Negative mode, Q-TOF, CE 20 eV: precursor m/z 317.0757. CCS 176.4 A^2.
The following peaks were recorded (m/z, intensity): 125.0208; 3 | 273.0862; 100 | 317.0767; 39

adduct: [M-H]-
candidate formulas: C11H16ClFN6S (0.0 ppm), C13H13F3N2O4 (+0.7 ppm), C16H15FN2O2S (-2.7 ppm), C17H16FO3P (+2.7 ppm), C13H17Cl2FN4 (+4.9 ppm); 75 CHNOPSFCl formulas within 10 ppm
formula: C13H13F3N2O4
precursor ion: C13H12F3N2O4-
groups: carboxylic acid, amide, pyridine, morpholine, trifluoromethyl
smiles: C(=O)(O)c1ccc(C(=O)N2CCOC(C(F)(F)F)C2C)cn1
name: rac-5-[(2R,3R)-3-methyl-2-(trifluoromethyl)morpholine-4-carbonyl]pyridine-2-carboxylic acid
